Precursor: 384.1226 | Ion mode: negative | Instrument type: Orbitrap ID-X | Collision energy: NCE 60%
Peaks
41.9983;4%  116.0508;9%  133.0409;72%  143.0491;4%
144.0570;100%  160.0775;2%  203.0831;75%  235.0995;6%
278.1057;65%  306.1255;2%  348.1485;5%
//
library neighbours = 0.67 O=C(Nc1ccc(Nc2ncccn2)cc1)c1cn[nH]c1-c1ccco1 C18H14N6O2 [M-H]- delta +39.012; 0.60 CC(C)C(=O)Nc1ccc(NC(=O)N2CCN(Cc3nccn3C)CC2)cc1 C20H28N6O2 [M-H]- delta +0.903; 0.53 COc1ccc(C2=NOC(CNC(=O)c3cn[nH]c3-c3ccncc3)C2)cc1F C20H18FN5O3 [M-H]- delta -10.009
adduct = [M+Cl]-
neutral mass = 349.1539
formula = C19H19N5O2
precursor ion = C19H19ClN5O2-
fragments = 203.0831 C11H11N2O2-, 144.0570 C8H6N3-, 133.0409 C7H5N2O-
diagnostic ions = 41.9983 = cyanate
smiles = CC(C)C(=O)Nc1cccc(NC(=O)c2cccc(-c3ncn[nH]3)c2)c1
